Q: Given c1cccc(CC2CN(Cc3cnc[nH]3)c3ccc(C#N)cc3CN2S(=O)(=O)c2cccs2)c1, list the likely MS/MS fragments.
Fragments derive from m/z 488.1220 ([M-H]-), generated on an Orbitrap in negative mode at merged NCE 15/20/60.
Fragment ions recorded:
82.9957 27 C4H3S-
116.0503 5 C8H6N-
141.0457 21 C9H5N2-
143.0613 30 C9H7N2-
146.9579 30 C4H3O2S2-
161.9688 7 C4H4NO2S2-
169.0644 3 C10H7N3-
317.0283 5 C14H11N3O2S2-
408.0828 100
488.1202 3 C25H22N5O2S2-
